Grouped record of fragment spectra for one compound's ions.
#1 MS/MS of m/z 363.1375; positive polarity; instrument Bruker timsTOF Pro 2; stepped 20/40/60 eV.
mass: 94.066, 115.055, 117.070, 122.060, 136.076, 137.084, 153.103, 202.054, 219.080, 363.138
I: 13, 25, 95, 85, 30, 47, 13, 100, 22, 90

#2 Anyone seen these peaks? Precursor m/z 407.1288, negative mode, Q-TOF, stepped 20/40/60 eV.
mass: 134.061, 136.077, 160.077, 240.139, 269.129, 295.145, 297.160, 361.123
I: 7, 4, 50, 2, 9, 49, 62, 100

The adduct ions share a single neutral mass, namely 362.1302 from 363.1375 as [M+H]+, 362.1306 from 407.1288 as [M+HCOO]-.
Which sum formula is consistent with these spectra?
C18H22N2O4S
What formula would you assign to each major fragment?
from the [M+HCOO]- precursor, 361.123 C18H21N2O4S-; 297.160 C18H21N2O2-; 295.145 C18H19N2O2-; 269.129 C16H17N2O2-; 160.077 C10H10NO-
Identify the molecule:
2-(2,3-dihydro-1H-indene-2-carbonyl)-N-methyl-5,5-dioxo-5lambda6-thia-2-azaspiro[3.4]octane-8-carboxamide
Give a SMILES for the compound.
CNC(=O)C1CCS(=O)(=O)C12CN(C(=O)C1Cc3ccccc3C1)C2
